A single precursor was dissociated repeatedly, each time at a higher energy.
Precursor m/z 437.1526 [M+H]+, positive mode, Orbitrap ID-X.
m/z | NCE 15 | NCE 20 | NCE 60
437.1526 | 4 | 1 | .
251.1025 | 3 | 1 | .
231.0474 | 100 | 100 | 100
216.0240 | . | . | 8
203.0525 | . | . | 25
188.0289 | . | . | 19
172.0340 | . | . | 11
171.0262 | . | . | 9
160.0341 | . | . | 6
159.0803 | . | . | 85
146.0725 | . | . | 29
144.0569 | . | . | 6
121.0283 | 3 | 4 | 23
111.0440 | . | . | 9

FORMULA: C24H24N2O4S
SMILES: c1c(C(=O)N2CCN(C(=O)c3cccc(O)c3)CC2)sc(C)c1-c1ccc(OC)cc1
